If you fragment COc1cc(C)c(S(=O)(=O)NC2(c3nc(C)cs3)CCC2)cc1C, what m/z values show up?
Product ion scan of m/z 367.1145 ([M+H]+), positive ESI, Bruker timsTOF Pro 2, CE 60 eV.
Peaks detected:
over 30% | 137.0302 [C7H7NS+], 152.0537 [C8H10NS+]
5 to 30% | 112.0222 [C5H6NS+], 139.0262, 150.0378 [C8H8NS+]
up to 5% | 77.0391 [C6H5+], 91.0549 [C7H7+], 118.0656, 119.0732, 124.0224 [C6H6NS+], 135.0809 [C9H11O+], 136.0222 [C7H6NS+]
